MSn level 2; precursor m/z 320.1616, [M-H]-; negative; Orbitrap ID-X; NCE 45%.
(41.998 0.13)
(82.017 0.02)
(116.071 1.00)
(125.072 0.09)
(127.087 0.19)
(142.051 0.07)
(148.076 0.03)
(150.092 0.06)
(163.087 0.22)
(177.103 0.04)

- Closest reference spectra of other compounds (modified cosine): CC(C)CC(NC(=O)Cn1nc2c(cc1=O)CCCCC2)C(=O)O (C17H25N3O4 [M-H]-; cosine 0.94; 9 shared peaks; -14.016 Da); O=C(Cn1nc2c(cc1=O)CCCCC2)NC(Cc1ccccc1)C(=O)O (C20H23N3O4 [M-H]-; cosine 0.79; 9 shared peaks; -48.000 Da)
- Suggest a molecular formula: C16H23N3O4
- What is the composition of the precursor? C16H22N3O4-
- What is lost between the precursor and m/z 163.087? C7H11NO3
- Structure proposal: CC(C)C(NC(=O)Cn1nc2c(cc1=O)CCCCC2)C(=O)O
